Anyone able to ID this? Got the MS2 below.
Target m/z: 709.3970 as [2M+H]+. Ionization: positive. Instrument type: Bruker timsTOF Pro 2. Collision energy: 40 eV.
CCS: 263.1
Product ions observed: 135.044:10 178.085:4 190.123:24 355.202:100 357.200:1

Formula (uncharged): C21H26N2O3. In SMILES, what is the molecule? CN(CC1OCCN(C)C1c1ccccc1)C(=O)c1cccc(CO)c1.
